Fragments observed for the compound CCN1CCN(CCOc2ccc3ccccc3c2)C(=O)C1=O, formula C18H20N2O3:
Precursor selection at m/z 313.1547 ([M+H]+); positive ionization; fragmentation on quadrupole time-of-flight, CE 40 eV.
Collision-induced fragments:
above 30% of base peak: 169.098
5-30%: 70.065, 113.108, 141.066, 141.103
below 5%: 68.049, 96.081, 100.076, 113.071
